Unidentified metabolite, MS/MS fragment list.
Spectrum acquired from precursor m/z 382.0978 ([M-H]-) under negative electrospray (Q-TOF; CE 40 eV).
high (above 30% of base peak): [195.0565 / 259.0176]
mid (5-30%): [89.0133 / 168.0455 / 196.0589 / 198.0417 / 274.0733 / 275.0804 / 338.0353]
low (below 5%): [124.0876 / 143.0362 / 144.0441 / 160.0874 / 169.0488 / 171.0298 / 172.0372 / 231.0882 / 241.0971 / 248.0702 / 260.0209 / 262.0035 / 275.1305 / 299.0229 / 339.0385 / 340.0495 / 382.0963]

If [M-H]- is correct, the neutral compound is 382.0978 + 1.0073 = 383.1051 Da.
Of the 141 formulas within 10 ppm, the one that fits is C18H17N5O3S (-0.3 ppm, RDBE 13).
Annotated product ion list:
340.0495 C15H10N5O3S-, loss of propene (C3H6)
338.0353 C15H8N5O3S-, loss of C3H8
259.0176 C12H7N2O3S-, loss of C6H9N3
195.0565 C12H7N2O-, loss of C6H9N3O2S
89.0133 C5HN2-, loss of C13H15N3O3S
The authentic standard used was 3-phenyl-N-[1-(propan-2-yl)-1H-pyrazol-3-yl]-[1,2]oxazolo[5,4-b]pyridine-5-sulfonamide, C18H17N5O3S, SMILES CC(C)n1ccc(NS(=O)(=O)c2cnc3onc(-c4ccccc4)c3c2)n1.
